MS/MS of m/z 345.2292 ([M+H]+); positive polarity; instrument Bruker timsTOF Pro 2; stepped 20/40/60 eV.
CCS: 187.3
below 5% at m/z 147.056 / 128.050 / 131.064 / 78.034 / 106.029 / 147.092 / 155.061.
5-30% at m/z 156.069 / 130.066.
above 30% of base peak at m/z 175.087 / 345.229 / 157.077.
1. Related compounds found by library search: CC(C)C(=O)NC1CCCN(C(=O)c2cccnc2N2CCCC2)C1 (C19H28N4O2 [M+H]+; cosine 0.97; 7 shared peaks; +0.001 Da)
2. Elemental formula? C19H28N4O2
3. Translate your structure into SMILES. O=C(NCCCN1CCCCCC1=O)c1cccnc1N1CCCC1
4. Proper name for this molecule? N-[3-(2-oxoazepan-1-yl)propyl]-2-(pyrrolidin-1-yl)pyridine-3-carboxamide
